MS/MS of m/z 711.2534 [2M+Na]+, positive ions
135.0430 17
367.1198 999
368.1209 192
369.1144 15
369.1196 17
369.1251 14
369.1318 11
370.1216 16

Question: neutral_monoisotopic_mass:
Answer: 344.1307
Question: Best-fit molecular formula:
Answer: C17H20N4O2S
Question: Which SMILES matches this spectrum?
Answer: COc1ccc(C(=O)N2CCN(c3nc(C4CC4)ns3)CC2)cc1
Question: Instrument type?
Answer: Bruker timsTOF Pro 2
Question: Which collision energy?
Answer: stepped 20/40/60 eV
Question: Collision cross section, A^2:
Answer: 261.7
